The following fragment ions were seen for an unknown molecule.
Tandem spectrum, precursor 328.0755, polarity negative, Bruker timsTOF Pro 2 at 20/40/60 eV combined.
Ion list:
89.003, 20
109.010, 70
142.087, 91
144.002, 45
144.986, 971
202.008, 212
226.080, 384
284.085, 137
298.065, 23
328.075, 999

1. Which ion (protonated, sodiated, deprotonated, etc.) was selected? [M-H]-
2. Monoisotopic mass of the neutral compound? 329.0830
3. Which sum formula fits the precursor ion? C15H16ClFNO4-
4. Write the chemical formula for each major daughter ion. 226.080 C12H14ClFN-, 202.008 C8H6ClFNO2-, 144.986 C6H3ClFO-
5. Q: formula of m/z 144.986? C6H3ClFO-
6. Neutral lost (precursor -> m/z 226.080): C3H2O4
7. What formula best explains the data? C15H17ClFNO4
8. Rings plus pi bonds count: 7
9. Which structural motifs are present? carboxylic acid; amide; benzene ring; pyrrolidine; aryl fluoride; aryl chloride
10. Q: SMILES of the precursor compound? CC1CN(C(=O)COc2ccc(F)c(Cl)c2)CC1(C)C(=O)O
